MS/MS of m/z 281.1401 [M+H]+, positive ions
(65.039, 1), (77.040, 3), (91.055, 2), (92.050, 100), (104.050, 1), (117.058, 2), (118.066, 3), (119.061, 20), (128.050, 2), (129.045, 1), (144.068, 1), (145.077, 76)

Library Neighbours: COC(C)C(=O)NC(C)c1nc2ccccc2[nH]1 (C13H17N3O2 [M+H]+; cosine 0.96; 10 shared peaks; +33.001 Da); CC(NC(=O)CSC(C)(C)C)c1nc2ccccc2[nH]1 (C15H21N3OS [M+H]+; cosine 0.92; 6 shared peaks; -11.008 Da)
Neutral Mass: 280.1324
Formula: C16H16N4O
Smiles: c1ccc(C(=O)NC(C)c2nc3ccccc3[nH]2)nc1C
Instrument: Bruker timsTOF Pro 2
Collision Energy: 60 eV
Ccs: 168.7
